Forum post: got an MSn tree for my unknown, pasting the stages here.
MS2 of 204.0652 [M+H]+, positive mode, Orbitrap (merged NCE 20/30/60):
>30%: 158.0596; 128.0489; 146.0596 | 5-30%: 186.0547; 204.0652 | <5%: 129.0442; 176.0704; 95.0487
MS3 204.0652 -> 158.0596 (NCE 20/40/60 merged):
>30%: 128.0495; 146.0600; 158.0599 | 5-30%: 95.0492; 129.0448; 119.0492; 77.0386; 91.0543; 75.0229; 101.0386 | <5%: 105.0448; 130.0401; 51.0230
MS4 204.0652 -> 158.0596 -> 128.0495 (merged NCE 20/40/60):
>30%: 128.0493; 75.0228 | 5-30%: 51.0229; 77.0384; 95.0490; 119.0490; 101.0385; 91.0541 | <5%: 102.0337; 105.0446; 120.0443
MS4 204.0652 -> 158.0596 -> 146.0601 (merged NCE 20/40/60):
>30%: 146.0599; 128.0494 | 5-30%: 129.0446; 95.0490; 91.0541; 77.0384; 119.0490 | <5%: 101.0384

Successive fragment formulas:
C11H10NO3+ -(CH2O2)-> C10H8NO+ -(CH2O)-> C9H6N+
C11H10NO3+ -(CH2O2)-> C10H8NO+ -(C)-> C9H8NO+
Molecular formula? C11H9NO3. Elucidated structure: O=c1c2ccccc2ccn1CC(=O)O. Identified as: 2-(1-OXOISOQUINOLIN-2(1H)-YL)ACETIC ACID.
